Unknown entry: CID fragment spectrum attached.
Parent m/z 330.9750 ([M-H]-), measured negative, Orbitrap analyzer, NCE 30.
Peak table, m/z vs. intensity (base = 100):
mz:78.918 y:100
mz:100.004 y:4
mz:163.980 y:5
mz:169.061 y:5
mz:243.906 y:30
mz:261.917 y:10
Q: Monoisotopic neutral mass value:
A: 331.9830
Q: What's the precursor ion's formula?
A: C11H12BrN2O3S-
Q: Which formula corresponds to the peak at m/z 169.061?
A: C7H9N2O3-
Q: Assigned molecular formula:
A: C11H13BrN2O3S
Q: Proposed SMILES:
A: O=C(NCC(=O)N1CCOCC1)c1csc(Br)c1
